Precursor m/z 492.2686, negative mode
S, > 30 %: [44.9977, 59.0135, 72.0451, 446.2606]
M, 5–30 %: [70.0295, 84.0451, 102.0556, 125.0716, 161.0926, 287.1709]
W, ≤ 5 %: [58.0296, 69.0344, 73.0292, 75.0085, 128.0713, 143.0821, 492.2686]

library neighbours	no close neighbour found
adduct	[M+HCOO]-
formula	C19H37N5O7
fragments	446.2606 C19H36N5O7-, 102.0556 C4H8NO2-, 72.0451 C3H6NO-, 59.0135 C2H3O2-, 44.9977 CHO2-
class	Organic oxygen compounds > Organooxygen compounds > Carbohydrates and carbohydrate conjugates
np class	Carbohydrates / Polyols
smiles	CNC1C(O)C(OC2C(N)CC(N)C(OC3OC(CN)=CCC3N)C2O)OCC1(C)O
name	sisomicin
instrument	Orbitrap ID-X, MSn scans merged into one pseudo-MS2
collision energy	stepped or merged NCE 15/20/40/60
